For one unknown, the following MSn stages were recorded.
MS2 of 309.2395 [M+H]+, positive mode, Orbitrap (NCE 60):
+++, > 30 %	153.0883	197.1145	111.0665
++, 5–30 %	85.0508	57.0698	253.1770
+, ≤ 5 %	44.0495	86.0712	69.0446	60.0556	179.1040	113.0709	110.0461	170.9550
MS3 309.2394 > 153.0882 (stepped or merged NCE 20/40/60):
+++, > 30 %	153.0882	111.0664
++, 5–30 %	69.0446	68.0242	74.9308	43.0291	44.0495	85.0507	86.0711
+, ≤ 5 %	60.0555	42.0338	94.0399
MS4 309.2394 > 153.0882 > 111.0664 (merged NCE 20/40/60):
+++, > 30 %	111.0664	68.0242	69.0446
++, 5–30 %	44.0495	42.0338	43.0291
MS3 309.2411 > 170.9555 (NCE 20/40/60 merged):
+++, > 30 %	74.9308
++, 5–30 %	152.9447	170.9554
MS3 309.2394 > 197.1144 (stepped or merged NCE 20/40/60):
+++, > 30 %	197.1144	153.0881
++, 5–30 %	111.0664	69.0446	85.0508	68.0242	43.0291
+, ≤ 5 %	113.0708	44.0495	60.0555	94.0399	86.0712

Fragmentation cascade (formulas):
C15H29N6O+ -(C8H16)-> C7H13N6O+
formula: C15H28N6O
smiles: CCC(C)Nc1nc(NC(C)(C)C)nc(N2CCOCC2)n1
